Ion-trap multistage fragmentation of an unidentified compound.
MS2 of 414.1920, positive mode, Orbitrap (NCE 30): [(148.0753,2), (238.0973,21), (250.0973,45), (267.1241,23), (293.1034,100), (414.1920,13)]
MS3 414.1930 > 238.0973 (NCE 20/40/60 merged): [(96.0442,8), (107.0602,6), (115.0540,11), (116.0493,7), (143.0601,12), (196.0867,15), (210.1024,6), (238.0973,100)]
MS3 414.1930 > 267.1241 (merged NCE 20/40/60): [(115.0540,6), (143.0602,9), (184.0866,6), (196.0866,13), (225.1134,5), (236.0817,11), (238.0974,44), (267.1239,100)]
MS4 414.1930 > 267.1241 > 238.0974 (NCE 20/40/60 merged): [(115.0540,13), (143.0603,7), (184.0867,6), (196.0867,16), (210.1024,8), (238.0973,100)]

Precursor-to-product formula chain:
C24H24N5O2+ -(C10H12N2O)-> C14H12N3O+
C24H24N5O2+ -(C9H9NO)-> C15H15N4O+ -(CH3N)-> C14H12N3O+
Adduct: [M+H]+
Formula: C24H23N5O2
Smiles: CCc1cccc(NC(=O)N2CCc3nc4cc(-c5ccccc5)[nH]n4c(=O)c3C2)c1
